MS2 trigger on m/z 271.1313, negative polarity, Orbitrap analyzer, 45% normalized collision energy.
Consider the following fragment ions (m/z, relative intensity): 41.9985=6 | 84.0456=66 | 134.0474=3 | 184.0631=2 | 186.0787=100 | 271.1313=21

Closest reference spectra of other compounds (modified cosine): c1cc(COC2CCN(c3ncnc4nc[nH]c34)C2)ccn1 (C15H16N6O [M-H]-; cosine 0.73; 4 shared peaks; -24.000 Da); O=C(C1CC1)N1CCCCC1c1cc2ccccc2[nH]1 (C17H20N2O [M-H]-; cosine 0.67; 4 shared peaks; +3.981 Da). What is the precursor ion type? [M-H]-. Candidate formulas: C13H16N6O (+0.1 ppm), C9H21FN2O6 (+0.8 ppm), C15H19F3O (-0.8 ppm), C8H16F4N6 (+4.8 ppm); 8 CHNOPSFCl formulas within 5 ppm. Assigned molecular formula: C13H16N6O. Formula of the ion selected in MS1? C13H15N6O-. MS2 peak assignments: 186.0787 C9H8N5-; 84.0456 C4H6NO-; 41.9985 CNO-. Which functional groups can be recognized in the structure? lactam; pyrrolidine; imidazole; pyrimidine. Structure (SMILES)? C1CC(=O)N(C2CCN(c3ncnc4nc[nH]c34)C2)C1.
